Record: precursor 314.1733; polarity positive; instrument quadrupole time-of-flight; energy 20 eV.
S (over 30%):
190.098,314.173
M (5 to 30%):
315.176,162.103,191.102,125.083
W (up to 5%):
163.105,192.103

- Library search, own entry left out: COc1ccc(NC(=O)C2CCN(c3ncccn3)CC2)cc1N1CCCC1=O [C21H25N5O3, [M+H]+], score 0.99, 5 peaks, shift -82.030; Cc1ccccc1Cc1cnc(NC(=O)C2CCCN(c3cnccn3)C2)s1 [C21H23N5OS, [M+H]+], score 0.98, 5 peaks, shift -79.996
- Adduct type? [M+H]+
- Proposed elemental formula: C15H19N7O
- Precursor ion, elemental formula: C15H20N7O+
- What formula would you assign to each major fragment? 190.098 C10H12N3O+, 162.103 C9H12N3+, 125.083 C5H9N4+
- Mass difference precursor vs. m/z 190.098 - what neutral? C5H8N4
- Which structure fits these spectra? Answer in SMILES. O=C(C1CCCN(c2ncccn2)C1)N1CCCn2ncnc21
